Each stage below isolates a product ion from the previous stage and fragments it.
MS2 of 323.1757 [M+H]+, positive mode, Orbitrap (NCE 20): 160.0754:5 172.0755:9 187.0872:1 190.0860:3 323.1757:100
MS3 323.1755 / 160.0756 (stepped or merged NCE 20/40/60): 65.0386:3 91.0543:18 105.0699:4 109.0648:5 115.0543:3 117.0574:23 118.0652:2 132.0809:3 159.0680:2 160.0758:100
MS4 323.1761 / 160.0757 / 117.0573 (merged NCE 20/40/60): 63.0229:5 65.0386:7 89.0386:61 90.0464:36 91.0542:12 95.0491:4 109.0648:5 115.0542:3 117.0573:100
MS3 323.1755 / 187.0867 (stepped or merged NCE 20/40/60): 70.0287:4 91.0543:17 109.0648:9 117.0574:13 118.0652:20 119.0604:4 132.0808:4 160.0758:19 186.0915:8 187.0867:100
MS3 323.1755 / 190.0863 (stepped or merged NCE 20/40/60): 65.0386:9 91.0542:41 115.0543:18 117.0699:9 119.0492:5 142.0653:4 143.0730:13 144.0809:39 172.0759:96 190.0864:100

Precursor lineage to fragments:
C20H23N2O2+, minus C10H13NO gives C10H10NO+, minus C2H3O gives C8H7N+
C20H23N2O2+, minus C9H12O gives C11H11N2O+
formula	C20H22N2O2
smiles	Cc1ccc2[nH]c(CNCCCOc3ccccc3)cc(=O)c2c1
